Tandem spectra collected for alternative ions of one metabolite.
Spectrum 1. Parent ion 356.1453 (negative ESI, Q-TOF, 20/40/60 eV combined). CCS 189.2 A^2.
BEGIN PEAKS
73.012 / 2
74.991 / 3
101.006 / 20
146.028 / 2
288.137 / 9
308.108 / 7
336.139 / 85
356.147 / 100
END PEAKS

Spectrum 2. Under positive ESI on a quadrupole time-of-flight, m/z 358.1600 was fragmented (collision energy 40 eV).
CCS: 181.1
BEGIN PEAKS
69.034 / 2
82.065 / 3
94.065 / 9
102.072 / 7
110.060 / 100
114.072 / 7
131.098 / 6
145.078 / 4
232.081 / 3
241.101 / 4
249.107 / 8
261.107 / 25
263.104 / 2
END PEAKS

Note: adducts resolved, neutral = 357.1526 from 356.1453 as [M-H]-; 357.1527 from 358.1600 as [M+H]+.
{"formula": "C16H24FN3O3S", "fragments": "from the [M-H]- precursor, 336.139 C16H22N3O3S-; 308.108 C14H18N3O3S-; 288.137 C15H18N3O3-; 101.006 C4H5OS-; 74.991 C2H3OS-", "smiles": "Cc1nc(CN2CC(F)CC2CNC(=O)C2(O)CCSC2)oc1C"}
